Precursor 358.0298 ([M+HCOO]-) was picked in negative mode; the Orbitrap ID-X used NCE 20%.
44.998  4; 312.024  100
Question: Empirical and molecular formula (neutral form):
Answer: C13H16BrNO3
Question: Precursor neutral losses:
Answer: CH2O2 (formic acid from the adduct) to 312.024
Question: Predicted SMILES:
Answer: O=C(NCC1(O)CCOCC1)c1cccc(Br)c1
